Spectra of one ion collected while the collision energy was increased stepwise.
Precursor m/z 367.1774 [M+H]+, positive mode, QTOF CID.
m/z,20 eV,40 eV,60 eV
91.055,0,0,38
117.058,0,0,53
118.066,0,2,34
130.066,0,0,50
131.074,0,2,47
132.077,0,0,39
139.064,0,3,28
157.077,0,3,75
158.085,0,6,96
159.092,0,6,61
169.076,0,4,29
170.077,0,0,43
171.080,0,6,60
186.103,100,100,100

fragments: 186.103 C11H12N3+; 169.076 C11H9N2+; 159.092 C10H11N2+; 158.085 C10H10N2+; 157.077 C10H9N2+; 131.074 C9H9N+; 130.066 C9H8N+; 118.066 C8H8N+
formula: C20H22N4O3
name: N-(2,5-dimethoxyphenyl)-2-{[2-methyl-5-(1H-pyrazol-1-yl)phenyl]amino}acetamide
smiles: COc1ccc(OC)c(NC(=O)CNc2cc(-n3cccn3)ccc2C)c1
